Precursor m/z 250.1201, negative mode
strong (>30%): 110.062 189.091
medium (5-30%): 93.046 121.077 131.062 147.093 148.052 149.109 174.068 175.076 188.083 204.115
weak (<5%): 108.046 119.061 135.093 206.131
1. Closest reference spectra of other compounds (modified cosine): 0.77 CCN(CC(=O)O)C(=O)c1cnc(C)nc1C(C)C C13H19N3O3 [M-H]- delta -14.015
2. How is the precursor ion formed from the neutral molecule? [M-H]-
3. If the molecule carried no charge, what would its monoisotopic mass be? 251.1270
4. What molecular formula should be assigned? C12H17N3O3
5. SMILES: CC(C)c1ncncc1C(=O)N(C)C(C)C(=O)O
6. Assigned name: 2-{N-methyl-1-[4-(propan-2-yl)pyrimidin-5-yl]formamido}propanoic acid
7. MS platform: Bruker timsTOF Pro 2
8. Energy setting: 40 eV
9. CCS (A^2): 158.5
